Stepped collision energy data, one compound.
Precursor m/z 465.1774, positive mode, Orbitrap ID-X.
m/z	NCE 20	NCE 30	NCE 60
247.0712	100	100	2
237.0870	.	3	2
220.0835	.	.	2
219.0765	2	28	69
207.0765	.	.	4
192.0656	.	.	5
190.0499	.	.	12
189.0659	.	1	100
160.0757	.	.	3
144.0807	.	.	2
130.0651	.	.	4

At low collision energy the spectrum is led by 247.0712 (C12H11N2O4+); at high energy, 189.0659 (C10H9N2O2+) takes over.
adduct	[M+H]+
fragments	247.0712 C12H11N2O4+, 219.0765 C11H11N2O3+, 190.0499 C10H8NO3+, 189.0659 C10H9N2O2+
formula	C24H24N4O6
smiles	COC(=O)C(Cc1c[nH]c2ccccc12)NC(=O)Cn1cnc2cc(OC)c(OC)cc2c1=O
